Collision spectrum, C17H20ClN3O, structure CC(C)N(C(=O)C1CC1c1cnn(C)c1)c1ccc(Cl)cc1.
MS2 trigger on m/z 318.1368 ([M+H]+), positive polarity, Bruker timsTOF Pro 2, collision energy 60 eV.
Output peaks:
+++ above 30% of base peak:
80.0503 [C5H6N+], 94.0660 [C6H8N+], 121.0771, 130.0664 [C9H8N+]
++ 5-30%:
93.0584 [C6H7N+], 99.0003, 105.0457, 107.0612 [C6H7N2+], 111.0008 [C6H4Cl+], 126.0113 [C6H5ClN+]
